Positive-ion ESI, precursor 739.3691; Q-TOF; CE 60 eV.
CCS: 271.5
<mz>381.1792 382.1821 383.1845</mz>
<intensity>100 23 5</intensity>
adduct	[2M+Na]+
neutral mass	358.1893
formula	C20H26N2O4
fragments	381.1792 C20H26N2NaO4+
